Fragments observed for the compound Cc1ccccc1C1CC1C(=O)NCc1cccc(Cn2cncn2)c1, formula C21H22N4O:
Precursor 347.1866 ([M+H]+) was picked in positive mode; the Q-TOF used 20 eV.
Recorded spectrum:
     Mass abundance assignment
=============================
  105.070       100     C8H9+
  120.081        19   C8H10N+
  159.081        39  C11H11O+
  189.114        19 C10H13N4+
  205.102         7
  278.154        82 C19H20NO+
  347.187        68 C21H23N4O+
